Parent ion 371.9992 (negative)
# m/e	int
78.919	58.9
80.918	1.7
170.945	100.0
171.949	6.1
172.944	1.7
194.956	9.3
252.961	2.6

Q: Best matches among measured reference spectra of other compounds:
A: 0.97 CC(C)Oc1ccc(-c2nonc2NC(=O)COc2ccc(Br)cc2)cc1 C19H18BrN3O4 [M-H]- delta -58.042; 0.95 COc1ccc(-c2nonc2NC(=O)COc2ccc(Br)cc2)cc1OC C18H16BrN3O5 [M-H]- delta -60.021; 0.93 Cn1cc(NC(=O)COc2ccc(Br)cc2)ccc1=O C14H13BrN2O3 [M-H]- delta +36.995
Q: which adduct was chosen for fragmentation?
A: [M-H]-
Q: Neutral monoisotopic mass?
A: 373.0062
Q: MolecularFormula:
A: C16H12BrN3O3
Q: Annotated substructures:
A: amide; benzene ring; aryl bromide
Q: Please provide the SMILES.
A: O=C(COc1ccc(Br)cc1)Nc1nonc1-c1ccccc1
Q: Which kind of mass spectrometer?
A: Bruker timsTOF Pro 2
Q: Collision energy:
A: 40 eV
Q: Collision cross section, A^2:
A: 174.9
